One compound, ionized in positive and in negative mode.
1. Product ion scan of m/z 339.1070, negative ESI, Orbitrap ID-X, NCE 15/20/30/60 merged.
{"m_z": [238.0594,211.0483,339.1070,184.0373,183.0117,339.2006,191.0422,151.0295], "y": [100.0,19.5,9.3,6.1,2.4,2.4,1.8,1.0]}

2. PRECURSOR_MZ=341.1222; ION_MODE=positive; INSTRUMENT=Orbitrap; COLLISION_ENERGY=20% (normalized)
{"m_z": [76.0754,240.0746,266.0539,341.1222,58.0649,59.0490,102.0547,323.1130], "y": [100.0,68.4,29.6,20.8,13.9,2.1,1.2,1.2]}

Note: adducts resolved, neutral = 340.1143 from 339.1070 as [M-H]-, 340.1149 from 341.1222 as [M+H]+.
Q: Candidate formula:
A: C15H15F3N4O2
Q: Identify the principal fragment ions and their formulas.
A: from the [M-H]- precursor, 238.0594 C11H7F3N3-
Q: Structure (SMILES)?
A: c1(NC(=O)NC(C)CO)cnc(-c2cccc(C(F)(F)F)c2)cn1
